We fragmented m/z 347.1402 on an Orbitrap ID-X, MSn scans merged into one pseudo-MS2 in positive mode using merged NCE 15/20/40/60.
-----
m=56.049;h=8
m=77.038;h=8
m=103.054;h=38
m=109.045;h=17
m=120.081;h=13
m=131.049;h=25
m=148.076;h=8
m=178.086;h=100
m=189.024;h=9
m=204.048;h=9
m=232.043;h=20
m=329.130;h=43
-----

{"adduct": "[M+H]+", "neutral_mass": "346.1329", "formula": "C18H19FN2O4", "fragments": "329.130 C18H18FN2O3+, 178.086 C10H12NO2+, 148.076 C9H10NO+, 131.049 C9H7O+, 120.081 C8H10N+, 109.045 C7H6F+, 103.054 C8H7+, 77.038 C6H5+", "groups": "alcohol; urea; benzene ring; aryl fluoride", "smiles": "CC(O)(CNC(=O)NCc1ccc(F)cc1)c1ccc2c(c1)OCO2"}
